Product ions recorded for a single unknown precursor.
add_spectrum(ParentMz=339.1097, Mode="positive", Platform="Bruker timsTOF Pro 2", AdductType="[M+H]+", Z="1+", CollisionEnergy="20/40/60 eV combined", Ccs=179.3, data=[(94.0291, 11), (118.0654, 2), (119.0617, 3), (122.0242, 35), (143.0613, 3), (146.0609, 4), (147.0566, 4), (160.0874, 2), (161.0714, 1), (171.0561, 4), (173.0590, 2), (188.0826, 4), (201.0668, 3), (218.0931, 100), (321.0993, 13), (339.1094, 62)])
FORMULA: C17H14N4O4
SMILES: Cc1[nH]nc(NC(=O)c2cccnc2O)c1-c1ccc2c(c1)OCO2
